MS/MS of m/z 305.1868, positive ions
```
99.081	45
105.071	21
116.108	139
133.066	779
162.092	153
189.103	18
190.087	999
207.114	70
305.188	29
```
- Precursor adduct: [M+H]+
- Possible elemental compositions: C17H24N2O3 (+2.7 ppm), C16H29ClO3 (-3.3 ppm), C12H22F2N6O (-9.2 ppm); 16 CHNOPSFCl formulas within 10 ppm
- What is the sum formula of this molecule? C17H24N2O3
- Substructures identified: amide, benzene ring
- Translate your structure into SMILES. Cc1cc(C)cc(C(=O)NCC(=O)NC2(C)CCOCC2)c1
- Which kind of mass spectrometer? Bruker timsTOF Pro 2
- CE: 20 eV
- CCS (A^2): 182.5
